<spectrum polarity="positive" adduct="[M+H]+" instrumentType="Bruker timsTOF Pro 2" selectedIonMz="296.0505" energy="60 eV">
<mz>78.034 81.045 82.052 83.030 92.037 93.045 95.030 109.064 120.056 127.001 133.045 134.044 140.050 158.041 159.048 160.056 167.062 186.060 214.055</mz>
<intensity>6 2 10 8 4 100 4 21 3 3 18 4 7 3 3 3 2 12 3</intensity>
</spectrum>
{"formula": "C12H10FN3O3S", "smiles": "NC(=O)c1ccncc1NS(=O)(=O)c1ccc(F)cc1"}
